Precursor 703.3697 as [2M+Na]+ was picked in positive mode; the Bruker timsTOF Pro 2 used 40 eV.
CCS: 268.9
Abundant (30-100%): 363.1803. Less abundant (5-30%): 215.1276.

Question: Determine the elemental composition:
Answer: C19H24N4O2
Question: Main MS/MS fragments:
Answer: 363.1803 C19H24N4NaO2+
Question: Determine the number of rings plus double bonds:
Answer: 10
